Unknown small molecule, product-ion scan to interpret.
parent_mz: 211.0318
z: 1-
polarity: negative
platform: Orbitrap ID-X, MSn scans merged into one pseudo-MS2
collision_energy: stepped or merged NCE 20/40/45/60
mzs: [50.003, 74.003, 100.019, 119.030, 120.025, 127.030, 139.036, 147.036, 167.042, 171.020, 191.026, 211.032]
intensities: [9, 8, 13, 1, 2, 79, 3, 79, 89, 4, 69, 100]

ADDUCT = [M-H]-
FORMULA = C9H6F2N2O2
SMILES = O=C(O)c1ccc2nc(C(F)F)[nH]c2c1
